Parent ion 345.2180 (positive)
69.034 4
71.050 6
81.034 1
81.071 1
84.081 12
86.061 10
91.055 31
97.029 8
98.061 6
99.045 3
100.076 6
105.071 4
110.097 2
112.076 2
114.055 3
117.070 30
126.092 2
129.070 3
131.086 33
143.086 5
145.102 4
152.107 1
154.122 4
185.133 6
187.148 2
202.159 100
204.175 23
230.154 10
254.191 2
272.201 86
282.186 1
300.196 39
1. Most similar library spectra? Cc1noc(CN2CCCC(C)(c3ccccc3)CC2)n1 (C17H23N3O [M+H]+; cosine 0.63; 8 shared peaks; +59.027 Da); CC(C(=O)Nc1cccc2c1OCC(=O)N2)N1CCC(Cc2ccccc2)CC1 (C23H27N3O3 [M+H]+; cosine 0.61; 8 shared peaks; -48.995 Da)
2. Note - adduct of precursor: [M+H]+
3. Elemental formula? C20H28N2O3
4. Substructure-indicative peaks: 91.055 = benzyl/tropylium, 84.081 = tetrahydropyridinium (piperidine type)
5. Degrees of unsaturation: 8
6. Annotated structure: NC(=O)C1CCC(C(=O)N2CCCCC2CCCc2ccccc2)O1
7. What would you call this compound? 5-[2-(3-phenylpropyl)piperidine-1-carbonyl]oxolane-2-carboxamide
8. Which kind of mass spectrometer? Bruker timsTOF Pro 2
9. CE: 40 eV
10. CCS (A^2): 183.6
